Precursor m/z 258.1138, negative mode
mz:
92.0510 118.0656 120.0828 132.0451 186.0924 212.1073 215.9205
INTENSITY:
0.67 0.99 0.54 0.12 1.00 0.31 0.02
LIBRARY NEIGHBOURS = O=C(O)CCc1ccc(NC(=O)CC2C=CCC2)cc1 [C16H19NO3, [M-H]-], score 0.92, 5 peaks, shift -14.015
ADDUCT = [M-H]-
NEUTRAL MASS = 259.1208
FORMULA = C15H17NO3
FRAGMENTS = 212.1073 C14H14NO-; 186.0924 C12H12NO-; 120.0828 C8H10N-; 118.0656 C8H8N-; 92.0510 C6H6N-
GROUPS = carboxylic acid, amide, benzene ring
SMILES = O=C(O)CCc1ccc(NC(=O)C2CC=CC2)cc1
INSTRUMENT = Bruker timsTOF Pro 2
COLLISION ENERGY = 40 eV
CCS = 173.9
